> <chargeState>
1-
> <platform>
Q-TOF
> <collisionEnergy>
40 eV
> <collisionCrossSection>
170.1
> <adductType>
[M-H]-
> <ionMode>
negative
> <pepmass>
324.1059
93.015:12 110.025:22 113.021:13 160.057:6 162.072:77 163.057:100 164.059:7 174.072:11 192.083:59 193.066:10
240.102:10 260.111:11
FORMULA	C16H17F2NO4
NAME	2-{[4-(2,4-difluorophenyl)oxan-4-yl]carbamoyl}cyclopropane-1-carboxylic acid
SMILES	c1cc(F)cc(F)c1C1(NC(=O)C2CC2C(=O)O)CCOCC1
